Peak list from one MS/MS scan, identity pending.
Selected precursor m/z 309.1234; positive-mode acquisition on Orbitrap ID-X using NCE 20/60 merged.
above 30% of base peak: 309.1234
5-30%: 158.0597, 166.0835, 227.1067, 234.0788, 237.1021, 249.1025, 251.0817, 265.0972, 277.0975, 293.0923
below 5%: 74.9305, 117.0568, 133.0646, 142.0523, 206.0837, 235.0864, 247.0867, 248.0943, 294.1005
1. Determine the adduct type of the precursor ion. [M+H]+
2. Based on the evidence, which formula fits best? C18H16N2O3
3. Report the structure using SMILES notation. COc1ccc(-c2cncnc2-c2ccc(OC)cc2O)cc1
